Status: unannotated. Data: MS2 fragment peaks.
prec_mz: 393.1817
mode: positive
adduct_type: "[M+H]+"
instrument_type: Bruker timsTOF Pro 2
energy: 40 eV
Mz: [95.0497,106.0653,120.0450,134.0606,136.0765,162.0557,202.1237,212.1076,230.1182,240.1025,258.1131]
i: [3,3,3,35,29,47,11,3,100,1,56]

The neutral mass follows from [M+H]+ as 393.1817 - 1.0073 = 392.1744 Da.
Of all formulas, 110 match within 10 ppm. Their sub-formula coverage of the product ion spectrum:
C20H25FN2O5 -0.8 ppm, 100%
C23H24N2O4 +2.1 ppm, 100%
C13H25FN8O3S -2.6 ppm, 100%
C13H22F2N8O4 +3.1 ppm, 100%
Candidate C23H24N2O4 preferred (+2.1 ppm, RDBE 13); candidates such as C20H25FN2O5 achieve the same coverage only with more heteroatom kinds.
Reading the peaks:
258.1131 C15H16NO3+, loss of C8H9NO
230.1182 C14H16NO2+, loss of C9H9NO2
162.0557 C9H8NO2+, loss of C14H17NO2
136.0765 C8H10NO+, loss of C15H15NO3
134.0606 C8H8NO+, loss of C15H17NO3
Our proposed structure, C(=O)(C1CCC(C(=O)N2CCOc3ccccc32)C1)N1CCOc2ccccc21, matches the formula C23H24N2O4.
